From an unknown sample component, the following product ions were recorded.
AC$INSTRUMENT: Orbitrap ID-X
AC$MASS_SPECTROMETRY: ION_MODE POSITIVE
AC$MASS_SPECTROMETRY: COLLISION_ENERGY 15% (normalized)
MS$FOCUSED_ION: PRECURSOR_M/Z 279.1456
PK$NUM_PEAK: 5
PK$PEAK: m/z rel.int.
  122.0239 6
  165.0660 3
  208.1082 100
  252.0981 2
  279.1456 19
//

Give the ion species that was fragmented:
[M+H]+
Proposed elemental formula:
C13H18N4O3
Proposed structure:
CCNC(=O)N1CCN(C(=O)c2cncc(O)c2)CC1
